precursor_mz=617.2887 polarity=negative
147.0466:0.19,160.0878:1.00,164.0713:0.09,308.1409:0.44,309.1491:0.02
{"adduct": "[2M-H]-", "formula": "C18H19N3O2", "precursor_ion": "C36H37N6O4-", "fragments": "308.1409 C18H18N3O2-; 164.0713 C9H10NO2-; 160.0878 C9H10N3-; 147.0466 C9H7O2-", "smiles": "CC(NC(=O)CCc1ccccc1O)c1nc2ccccc2[nH]1", "instrument": "Bruker timsTOF Pro 2", "collision_energy": "60 eV", "ccs": "243.5"}
